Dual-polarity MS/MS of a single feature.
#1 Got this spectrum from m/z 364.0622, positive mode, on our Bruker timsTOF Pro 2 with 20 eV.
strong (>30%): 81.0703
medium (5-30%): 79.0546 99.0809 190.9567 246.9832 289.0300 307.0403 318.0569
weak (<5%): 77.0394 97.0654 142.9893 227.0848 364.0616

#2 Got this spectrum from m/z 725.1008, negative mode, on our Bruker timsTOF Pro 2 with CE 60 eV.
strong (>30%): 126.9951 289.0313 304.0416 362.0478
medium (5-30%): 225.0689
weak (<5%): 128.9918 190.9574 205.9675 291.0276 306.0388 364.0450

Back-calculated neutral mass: 363.0549 from 364.0622 as [M+H]+; 363.0540 from 725.1008 as [2M-H]-.
- What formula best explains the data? C14H18ClNO6S
- Major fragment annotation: from the [2M-H]- precursor, 362.0478 C14H17ClNO6S-, 304.0416 C12H15ClNO4S-, 225.0689 C12H14ClO2-, 126.9951 C6H4ClO-
- Annotation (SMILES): c1cc(OCC2CCCCO2)c(S(=O)(=O)NCC(=O)O)cc1Cl
